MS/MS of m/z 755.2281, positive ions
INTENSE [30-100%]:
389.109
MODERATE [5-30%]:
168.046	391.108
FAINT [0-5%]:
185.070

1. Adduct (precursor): [2M+Na]+
2. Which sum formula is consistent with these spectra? C16H22N4O2S2
3. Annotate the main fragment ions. 168.046 C6H11NNaOS+
4. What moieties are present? amide; aniline nitrogen; thioether; benzene ring
5. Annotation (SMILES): CCOc1ccccc1Nc1nnc(SCC(=O)NC(C)(C)C)s1
6. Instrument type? Bruker timsTOF Pro 2
7. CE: 60 eV
8. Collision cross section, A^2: 268.4
